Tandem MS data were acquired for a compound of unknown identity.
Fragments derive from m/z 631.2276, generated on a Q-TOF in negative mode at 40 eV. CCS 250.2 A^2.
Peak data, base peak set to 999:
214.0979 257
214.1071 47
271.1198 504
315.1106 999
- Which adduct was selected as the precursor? [2M-H]-
- Monoisotopic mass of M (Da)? 316.1172
- Parent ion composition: C30H31N8O8-
- Give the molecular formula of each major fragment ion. 271.1198 C14H15N4O2-; 214.0979 C12H12N3O-
- Ion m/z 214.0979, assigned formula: C12H12N3O-
- Proposed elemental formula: C15H16N4O4
- What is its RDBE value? 10
- Predicted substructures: carboxylic acid, amide, benzene ring, pyrazole
- Structure, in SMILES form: Cc1cc(C(=O)Nc2ccc(C(=O)NCC(=O)O)cc2)n(C)n1
